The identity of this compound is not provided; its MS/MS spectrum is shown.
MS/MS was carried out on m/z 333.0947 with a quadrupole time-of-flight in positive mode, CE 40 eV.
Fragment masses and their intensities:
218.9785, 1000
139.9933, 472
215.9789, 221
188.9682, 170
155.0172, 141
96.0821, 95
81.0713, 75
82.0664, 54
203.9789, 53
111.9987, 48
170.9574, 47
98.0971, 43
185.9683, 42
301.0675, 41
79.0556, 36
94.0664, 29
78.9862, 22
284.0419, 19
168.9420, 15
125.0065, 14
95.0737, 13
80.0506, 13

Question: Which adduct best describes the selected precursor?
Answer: [M+H]+
Question: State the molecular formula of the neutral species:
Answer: C13H20N2O4S2
Question: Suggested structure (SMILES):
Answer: COC(=O)c1scc(C)c1S(=O)(=O)N1CCC(CN)CC1
Question: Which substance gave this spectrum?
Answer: methyl 3-{[4-(aminomethyl)piperidin-1-yl]sulfonyl}-4-methylthiophene-2-carboxylate
